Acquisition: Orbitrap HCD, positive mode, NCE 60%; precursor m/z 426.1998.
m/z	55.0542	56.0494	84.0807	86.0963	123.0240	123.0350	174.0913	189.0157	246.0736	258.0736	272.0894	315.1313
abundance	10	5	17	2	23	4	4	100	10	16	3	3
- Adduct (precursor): [M+H]+
- Neutral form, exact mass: 425.1926
- Precursor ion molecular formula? C21H27F3N3O3+
- Assign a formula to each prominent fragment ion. 258.0736 C12H11F3NO2+, 189.0157 C8H4F3O2+, 123.0240 C7H4FO+, 84.0807 C5H10N+, 55.0542 C4H7+
- m/z 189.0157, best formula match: C8H4F3O2+
- Which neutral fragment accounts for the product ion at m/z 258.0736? C9H16N2O
- Predicted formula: C21H26F3N3O3
- Rings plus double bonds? 9
- What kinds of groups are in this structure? amide; lactam; tertiary amine; benzene ring; trifluoromethyl
- Structural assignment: O=C(c1ccccc1OC(F)(F)F)N1CCCN(C2CCN(CC3CC3)C2=O)CC1
- Identify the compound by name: 1-(CYCLOPROPYLMETHYL)-3-{4-[2-(TRIFLUOROMETHOXY)BENZOYL]-1,4-DIAZEPAN-1-YL}PYRROLIDIN-2-ONE
